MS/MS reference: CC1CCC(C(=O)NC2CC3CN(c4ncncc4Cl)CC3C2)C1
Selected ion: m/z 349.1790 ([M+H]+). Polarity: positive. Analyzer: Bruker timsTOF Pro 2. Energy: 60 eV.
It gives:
(77.039 11)
(79.055 4)
(81.071 9)
(83.086 23)
(87.995 5)
(91.055 10)
(93.070 9)
(112.990 2)
(115.006 5)
(130.018 28)
(142.018 100)
(156.034 3)
(168.033 4)
(180.033 3)
(222.080 25)
(239.107 5)
